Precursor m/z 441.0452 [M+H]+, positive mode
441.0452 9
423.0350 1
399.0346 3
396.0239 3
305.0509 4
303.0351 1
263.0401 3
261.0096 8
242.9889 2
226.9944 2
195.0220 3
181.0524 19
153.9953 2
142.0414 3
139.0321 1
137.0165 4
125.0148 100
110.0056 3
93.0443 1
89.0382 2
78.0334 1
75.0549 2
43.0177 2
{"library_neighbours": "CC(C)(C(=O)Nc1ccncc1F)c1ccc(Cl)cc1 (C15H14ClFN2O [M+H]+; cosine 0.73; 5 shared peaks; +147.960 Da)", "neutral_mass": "440.0380", "candidate_formulas": "C17H17ClN4O4S2 (-0.1 ppm), C25H10ClFN2O3 (+3.5 ppm), C18H18ClN2O5PS (+3.8 ppm); 186 CHNOPSFCl formulas within 5 ppm", "formula": "C17H17ClN4O4S2", "diagnostic_ions": "125.0148 = chlorobenzyl", "groups": "amide, sulfonamide, benzene ring, thiophene, aryl chloride", "smiles": "c1(C)nc(-c2cc(S(=O)(=O)NCC(=O)NCc3ccccc3Cl)c(C)s2)no1", "name": "N-[(2-CHLOROPHENYL)METHYL]-2-[2-METHYL-5-(5-METHYL-1,2,4-OXADIAZOL-3-YL)THIOPHENE-3-SULFONAMIDO]ACETAMIDE", "instrument": "Orbitrap ID-X", "collision_energy": "merged NCE 15/20/60"}
